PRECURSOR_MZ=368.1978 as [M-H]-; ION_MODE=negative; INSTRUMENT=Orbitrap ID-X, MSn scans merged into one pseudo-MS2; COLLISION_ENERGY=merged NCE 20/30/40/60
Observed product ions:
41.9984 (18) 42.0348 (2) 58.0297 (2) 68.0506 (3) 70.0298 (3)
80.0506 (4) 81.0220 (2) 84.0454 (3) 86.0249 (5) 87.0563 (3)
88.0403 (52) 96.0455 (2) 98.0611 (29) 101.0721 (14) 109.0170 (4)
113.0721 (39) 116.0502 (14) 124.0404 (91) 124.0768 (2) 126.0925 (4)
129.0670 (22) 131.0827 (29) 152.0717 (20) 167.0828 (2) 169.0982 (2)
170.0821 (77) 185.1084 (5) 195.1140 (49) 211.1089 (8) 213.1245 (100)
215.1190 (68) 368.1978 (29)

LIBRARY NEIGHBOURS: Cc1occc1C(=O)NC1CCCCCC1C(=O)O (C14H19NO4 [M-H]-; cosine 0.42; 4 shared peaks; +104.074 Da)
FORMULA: C21H27N3O3
PRECURSOR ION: C21H26N3O3-
FRAGMENTS: 213.1245 C10H17N2O3-; 170.0821 C8H12NO3-; 124.0404 C6H6NO2-
DIAGNOSTIC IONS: 41.9984 = cyanate
SMILES: CC(NC(=O)C1CCC1)C(=O)N1CCOCC1Cc1c[nH]c2ccccc12
